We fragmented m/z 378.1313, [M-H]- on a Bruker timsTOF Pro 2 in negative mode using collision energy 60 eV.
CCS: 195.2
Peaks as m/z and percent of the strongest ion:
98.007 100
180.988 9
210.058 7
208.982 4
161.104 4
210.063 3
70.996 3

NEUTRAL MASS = 379.1388
FORMULA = C18H25N3O2S2
FRAGMENTS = 98.007 C4H4NS-
GROUPS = aniline nitrogen, sulfonamide, benzene ring, thiazole
SMILES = CCC(C)(NS(=O)(=O)c1ccc2c(c1)N(C)CCC2)c1nc(C)cs1
